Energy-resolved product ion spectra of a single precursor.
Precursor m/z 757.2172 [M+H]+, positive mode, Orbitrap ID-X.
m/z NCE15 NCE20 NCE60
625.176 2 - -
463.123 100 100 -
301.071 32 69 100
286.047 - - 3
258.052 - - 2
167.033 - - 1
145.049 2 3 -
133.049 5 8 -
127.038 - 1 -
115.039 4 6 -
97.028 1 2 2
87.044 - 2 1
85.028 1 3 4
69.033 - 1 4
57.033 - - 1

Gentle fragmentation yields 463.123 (C22H23O11+) as the main ion, while stronger fragmentation makes 301.071 (C16H13O6+) the main ion.
Fragments	463.123 C22H23O11+, 301.071 C16H13O6+
Formula	C33H40O20
Np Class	Shikimates and Phenylpropanoids / Flavonoids / Flavonols
Smiles	COc1cc(O)c2c(=O)c(OC3OC(CO)C(O)C(O)C3OC3OCC(O)(CO)C3O)c(-c3ccc(OC4OC(CO)C(O)C(O)C4O)cc3)oc2c1
Name	Complanatoside b
